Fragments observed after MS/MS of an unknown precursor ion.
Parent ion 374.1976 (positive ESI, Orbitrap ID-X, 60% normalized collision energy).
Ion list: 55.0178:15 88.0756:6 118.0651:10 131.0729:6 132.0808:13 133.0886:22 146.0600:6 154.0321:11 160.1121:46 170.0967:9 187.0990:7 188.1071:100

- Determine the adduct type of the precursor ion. [M+H]+
- What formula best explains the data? C22H23N5O
- What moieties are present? lactam, aniline nitrogen, benzene ring, pyridine, pyrimidine
- Translate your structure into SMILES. Cc1nc(NCc2cccc(N3CCCCC3=O)c2)cc(-c2ccccn2)n1
